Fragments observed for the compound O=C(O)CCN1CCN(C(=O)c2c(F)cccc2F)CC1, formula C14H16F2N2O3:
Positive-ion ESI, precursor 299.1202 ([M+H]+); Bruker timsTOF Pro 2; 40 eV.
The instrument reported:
| m/z | rel_int |
| :-: | :-: |
| 113.0202 | 0.043 |
| 141.0153 | 1.000 |
| 184.0574 | 0.072 |
| 210.0733 | 0.153 |
| 239.1000 | 0.091 |
| 256.0792 | 0.028 |
Collision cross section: 168.1
